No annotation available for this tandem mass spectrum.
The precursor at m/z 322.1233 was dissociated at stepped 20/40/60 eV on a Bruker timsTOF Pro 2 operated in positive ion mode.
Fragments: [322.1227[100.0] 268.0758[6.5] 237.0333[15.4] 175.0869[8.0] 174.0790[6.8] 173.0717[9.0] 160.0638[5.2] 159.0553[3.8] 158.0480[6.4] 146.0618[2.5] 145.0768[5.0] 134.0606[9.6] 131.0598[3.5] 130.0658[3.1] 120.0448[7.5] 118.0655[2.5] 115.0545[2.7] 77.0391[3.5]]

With [M+H]+ as the ion type, we get M = 322.1233 - 1.0073 = 321.1160.
Of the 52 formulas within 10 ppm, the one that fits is C15H19N3O3S (+4.1 ppm, RDBE 8).
So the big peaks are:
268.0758 C11H14N3O3S+, loss of C4H6
237.0333 C10H9N2O3S+, loss of C5H11N
175.0869 C10H11N2O+, loss of C5H9NO2S
174.0790 C10H10N2O+, loss of C5H10NO2S
173.0717 C10H9N2O+, loss of C5H11NO2S
160.0638 C9H8N2O+, loss of C6H12NO2S
158.0480 C9H6N2O+, loss of C6H14NO2S
These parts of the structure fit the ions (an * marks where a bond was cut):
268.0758 *N(C)S(=O)(=O)c1cnn(-c2ccccc2OC)c1
237.0333 *S(=O)(=O)c1cnn(-c2ccccc2OC)c1
175.0869 *c1cnn(-c2ccccc2OC)c1
174.0790 *c1cnn(-c2ccccc2OC)c1
Taken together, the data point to N-(cyclopropylmethyl)-1-(2-methoxyphenyl)-N-methyl-1H-pyrazole-4-sulfonamide (C15H19N3O3S; C1CC1CN(C)S(=O)(=O)c1cnn(-c2ccccc2OC)c1).
